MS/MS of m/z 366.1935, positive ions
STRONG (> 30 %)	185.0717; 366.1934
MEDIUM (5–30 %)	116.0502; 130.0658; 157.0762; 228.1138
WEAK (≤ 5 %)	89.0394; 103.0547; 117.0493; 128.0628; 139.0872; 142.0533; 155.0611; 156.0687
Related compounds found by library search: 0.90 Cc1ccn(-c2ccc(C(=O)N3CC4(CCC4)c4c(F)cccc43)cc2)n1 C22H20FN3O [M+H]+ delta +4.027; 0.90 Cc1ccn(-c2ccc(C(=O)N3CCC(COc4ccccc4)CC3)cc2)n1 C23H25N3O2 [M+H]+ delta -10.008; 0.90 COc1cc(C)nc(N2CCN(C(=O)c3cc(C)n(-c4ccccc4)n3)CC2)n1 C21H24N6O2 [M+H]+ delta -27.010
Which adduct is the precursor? [M+H]+
Candidate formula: C20H23N5O2
Give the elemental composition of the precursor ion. C20H24N5O2+
Assign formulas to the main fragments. 228.1138 C13H14N3O+, 185.0717 C11H9N2O+, 157.0762 C10H9N2+
Connectivity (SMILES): Cc1n[nH]c(C)c1C1COCCN1C(=O)c1ccc(-n2nccc2C)cc1
MS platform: Bruker timsTOF Pro 2
Energy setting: stepped 20/40/60 eV
Collision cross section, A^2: 184.7
